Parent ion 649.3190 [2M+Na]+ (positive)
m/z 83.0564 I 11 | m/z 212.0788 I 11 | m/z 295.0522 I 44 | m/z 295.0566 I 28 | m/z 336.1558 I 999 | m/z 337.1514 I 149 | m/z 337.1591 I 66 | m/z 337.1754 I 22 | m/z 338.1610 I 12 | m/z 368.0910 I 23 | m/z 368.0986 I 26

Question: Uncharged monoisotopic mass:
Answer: 313.1651
Question: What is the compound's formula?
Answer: C15H19N7O
Question: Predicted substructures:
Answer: amide; piperidine; pyrimidine
Question: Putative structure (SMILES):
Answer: O=C(C1CCCN(c2ncccn2)C1)N1CCCn2ncnc21
Question: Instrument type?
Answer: Bruker timsTOF Pro 2
Question: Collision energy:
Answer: 60 eV
Question: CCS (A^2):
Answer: 250.8
